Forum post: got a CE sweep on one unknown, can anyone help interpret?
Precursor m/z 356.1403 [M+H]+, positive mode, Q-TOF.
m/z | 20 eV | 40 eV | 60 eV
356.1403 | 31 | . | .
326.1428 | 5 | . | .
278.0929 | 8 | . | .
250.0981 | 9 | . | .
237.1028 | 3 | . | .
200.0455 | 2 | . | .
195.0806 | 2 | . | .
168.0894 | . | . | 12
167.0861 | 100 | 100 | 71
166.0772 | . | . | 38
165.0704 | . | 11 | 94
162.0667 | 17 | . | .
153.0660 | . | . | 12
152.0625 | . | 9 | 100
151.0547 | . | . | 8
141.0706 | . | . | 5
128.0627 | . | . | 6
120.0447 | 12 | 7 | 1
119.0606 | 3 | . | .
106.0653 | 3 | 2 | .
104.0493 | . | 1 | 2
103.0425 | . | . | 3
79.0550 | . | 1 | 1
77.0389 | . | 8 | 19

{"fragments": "167.0861 C13H11+; 165.0704 C13H9+; 162.0667 C8H8N3O+; 77.0389 C6H5+", "formula": "C22H17N3O2", "smiles": "O=C(Nc1nonc1-c1ccccc1)C(c1ccccc1)c1ccccc1"}
